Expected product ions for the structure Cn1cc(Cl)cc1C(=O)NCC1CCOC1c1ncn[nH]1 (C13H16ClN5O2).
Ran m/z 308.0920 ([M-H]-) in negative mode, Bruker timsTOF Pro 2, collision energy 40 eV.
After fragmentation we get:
over 30%: 108.0573 [C5H6N3-]
5 to 30%: 157.0174 [C6H6ClN2O-] / 120.0571 [C6H6N3-] / 114.0119 [C5H5ClN-] / 96.0204 [C3H2N3O-]
up to 5%: 138.0684
